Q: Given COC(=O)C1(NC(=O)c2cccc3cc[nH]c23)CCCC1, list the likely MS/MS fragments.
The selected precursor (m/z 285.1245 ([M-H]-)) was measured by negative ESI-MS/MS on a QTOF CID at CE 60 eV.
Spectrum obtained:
116.0509 21
129.0589 2
141.0466 100
156.0819 4
